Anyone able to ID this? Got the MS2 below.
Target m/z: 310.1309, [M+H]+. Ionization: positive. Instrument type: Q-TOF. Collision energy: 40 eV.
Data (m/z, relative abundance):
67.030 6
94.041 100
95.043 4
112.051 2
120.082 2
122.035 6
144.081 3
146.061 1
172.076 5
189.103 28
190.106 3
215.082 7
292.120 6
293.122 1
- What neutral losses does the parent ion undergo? H2O (water) to 292.120
- What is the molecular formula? C16H15N5O2
- Annotation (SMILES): Cc1coc(-c2cc(NC(=O)c3nccnc3N)ccc2C)n1
